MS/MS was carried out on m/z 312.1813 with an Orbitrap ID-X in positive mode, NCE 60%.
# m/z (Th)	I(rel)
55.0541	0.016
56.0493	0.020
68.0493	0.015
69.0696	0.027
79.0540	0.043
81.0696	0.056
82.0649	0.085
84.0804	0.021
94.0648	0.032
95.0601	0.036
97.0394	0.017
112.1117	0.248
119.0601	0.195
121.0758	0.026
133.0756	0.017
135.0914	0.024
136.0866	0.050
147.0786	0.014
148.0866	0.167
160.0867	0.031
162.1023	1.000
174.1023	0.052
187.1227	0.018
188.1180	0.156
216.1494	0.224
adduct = [M+H]+
fragments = 216.1494 C13H18N3+; 162.1023 C9H12N3+; 119.0601 C7H7N2+
formula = C17H21N5O
rdbe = 10
smiles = c1cnc(OCC2CCCN(c3ccnc(C4CC4)n3)C2)nc1
